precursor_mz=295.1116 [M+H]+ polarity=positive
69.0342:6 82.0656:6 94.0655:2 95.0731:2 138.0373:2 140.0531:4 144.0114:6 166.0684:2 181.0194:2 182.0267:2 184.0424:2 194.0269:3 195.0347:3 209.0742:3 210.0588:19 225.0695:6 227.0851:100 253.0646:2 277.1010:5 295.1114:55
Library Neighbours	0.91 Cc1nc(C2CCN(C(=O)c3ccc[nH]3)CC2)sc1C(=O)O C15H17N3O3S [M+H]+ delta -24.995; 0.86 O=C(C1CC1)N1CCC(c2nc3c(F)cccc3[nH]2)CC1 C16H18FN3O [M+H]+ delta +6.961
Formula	C14H18N2O3S
Fragments	227.0851 C10H15N2O2S+; 210.0588 C10H12NO2S+; 82.0656 C5H8N+
Smiles	Cc1nc(C2CCN(C(=O)C3CC3)CC2)sc1C(=O)O
Instrument	Bruker timsTOF Pro 2
Collision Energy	20/40/60 eV combined
Ccs	164.0
